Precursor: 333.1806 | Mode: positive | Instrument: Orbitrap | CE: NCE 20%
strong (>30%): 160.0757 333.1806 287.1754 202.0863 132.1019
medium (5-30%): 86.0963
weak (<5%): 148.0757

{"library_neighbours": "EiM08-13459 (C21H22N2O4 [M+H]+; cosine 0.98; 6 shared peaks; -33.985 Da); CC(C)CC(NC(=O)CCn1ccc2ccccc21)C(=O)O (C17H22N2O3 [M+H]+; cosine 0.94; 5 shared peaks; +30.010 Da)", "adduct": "[M+H]+", "formula": "C18H24N2O4", "fragments": "287.1754 C17H23N2O2+, 202.0863 C12H12NO2+, 160.0757 C10H10NO+, 132.1019 C6H14NO2+, 86.0963 C5H12N+", "class": "Organic acids and derivatives > Carboxylic acids and derivatives > Amino acids, peptides, and analogues", "groups": "carboxylic acid; amide; methoxy; benzene ring; indole", "smiles": "COc1cccc2ccn(CCC(=O)NC(CC(C)C)C(=O)O)c12"}
